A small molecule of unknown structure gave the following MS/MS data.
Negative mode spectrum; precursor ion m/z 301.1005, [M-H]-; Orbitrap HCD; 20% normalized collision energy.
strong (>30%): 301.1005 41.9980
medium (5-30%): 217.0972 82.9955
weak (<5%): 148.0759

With [M-H]- as the ion type, we get M = 301.1005 + 1.0073 = 302.1078.
Formula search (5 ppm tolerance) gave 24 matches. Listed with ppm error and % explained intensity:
C11H18F4N2OS +0.6 ppm, 98%
C9H15FN8OS +1.4 ppm, 100%
C16H18N2O2S -3.7 ppm, 100%
C7H20FN6O2PS -4.1 ppm, 100%
C8H20ClFN6OS -4.7 ppm, 100%
Tied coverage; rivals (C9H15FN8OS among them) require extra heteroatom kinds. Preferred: C16H18N2O2S, -3.7 ppm, RDBE 9.
Interpreting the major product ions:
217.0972 C12H13N2O2-, loss of C4H4S
82.9955 C4H3S-, loss of C12H14N2O2
41.9980 CNO-, loss of C15H17NOS; cyanate
Cleavage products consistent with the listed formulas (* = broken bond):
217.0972 *C(=O)NCCNC(=O)c1ccc(C)c(C)c1
82.9955 *c1cccs1
ID: Cc1ccc(C(=O)NCCNC(=O)c2cccs2)cc1C  FORMULA: C16H18N2O2S
